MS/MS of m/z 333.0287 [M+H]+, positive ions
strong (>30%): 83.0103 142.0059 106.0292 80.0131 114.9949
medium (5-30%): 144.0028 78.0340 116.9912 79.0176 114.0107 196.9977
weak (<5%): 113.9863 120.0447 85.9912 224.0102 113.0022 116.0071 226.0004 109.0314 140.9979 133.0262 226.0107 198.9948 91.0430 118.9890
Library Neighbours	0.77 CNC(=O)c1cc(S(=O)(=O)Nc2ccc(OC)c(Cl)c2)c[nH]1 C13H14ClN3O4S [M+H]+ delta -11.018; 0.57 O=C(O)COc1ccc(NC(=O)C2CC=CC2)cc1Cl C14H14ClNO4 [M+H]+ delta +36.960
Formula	C10H12ClF3N2O3S
Fragments	142.0059 C6H5ClNO+, 120.0447 C7H6NO+, 114.0107 C5H5ClN+, 106.0292 C6H4NO+, 83.0103 C2H2F3+
Rdbe	4
Smiles	CN(C)S(=O)(=O)Nc1ccc(OCC(F)(F)F)c(Cl)c1
Instrument	Bruker timsTOF Pro 2
Collision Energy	60 eV
Ccs	169.4
